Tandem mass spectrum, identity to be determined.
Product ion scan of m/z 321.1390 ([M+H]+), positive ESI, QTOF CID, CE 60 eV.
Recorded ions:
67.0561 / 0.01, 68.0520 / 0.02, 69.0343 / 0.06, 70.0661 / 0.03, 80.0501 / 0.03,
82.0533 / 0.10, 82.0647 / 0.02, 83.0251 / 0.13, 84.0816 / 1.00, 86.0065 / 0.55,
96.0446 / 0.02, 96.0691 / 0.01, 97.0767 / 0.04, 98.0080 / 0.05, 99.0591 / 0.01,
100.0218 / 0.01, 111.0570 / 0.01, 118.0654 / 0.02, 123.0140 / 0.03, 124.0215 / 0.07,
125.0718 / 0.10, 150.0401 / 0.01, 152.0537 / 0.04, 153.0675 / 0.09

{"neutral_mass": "320.1307", "diagnostic_ions": "84.0816 = tetrahydropyridinium (piperidine type)", "formula": "C15H20N4O2S", "rdbe": "8", "smiles": "Cc1noc(CCCC(=O)N2CCCCC2c2nccs2)n1", "name": "4-(3-methyl-1,2,4-oxadiazol-5-yl)-1-[2-(1,3-thiazol-2-yl)piperidin-1-yl]butan-1-one"}
